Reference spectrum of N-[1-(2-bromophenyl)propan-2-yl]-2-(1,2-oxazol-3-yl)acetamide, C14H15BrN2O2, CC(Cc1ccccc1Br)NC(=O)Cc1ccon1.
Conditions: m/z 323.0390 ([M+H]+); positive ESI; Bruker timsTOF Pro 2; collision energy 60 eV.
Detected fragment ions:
82.0290, 4 (C4H4NO+)
89.0390, 16 (C7H5+)
90.0471, 31 (C7H6+)
110.0242, 6 (C5H4NO2+)
115.0548, 3 (C9H7+)
117.0705, 9 (C9H9+)
168.9654, 100 (C7H6Br+)
CCS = 159.1
